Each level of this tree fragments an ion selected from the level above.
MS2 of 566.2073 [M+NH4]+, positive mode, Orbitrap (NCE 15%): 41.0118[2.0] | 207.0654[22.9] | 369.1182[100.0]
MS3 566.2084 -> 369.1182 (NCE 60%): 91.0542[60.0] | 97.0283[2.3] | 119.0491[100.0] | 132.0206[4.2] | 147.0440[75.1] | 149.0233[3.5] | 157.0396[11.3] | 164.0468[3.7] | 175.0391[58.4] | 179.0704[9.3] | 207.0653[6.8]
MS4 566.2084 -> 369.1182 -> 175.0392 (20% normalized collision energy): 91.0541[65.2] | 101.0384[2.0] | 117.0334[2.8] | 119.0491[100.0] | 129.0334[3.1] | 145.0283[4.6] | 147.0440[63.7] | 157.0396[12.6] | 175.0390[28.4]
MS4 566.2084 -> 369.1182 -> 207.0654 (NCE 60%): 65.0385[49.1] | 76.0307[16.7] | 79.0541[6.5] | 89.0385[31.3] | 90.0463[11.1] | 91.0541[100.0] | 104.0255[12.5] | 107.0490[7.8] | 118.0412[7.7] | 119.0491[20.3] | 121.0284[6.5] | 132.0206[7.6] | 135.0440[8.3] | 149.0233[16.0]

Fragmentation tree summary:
C23H36NO15+ -(C6H15NO6)-> C17H21O9+ -(C7H14O6)-> C10H7O3+
C23H36NO15+ -(C6H15NO6)-> C17H21O9+ -(C6H10O5)-> C11H11O4+
Question: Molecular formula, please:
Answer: C23H32O15
Question: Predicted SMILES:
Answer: COc1cc(C=CC(=O)OC2C(O)C(CO)OC2(CO)OC2OC(CO)C(O)C(O)C2O)cc(OC)c1O
Question: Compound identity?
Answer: Sibiricose A6
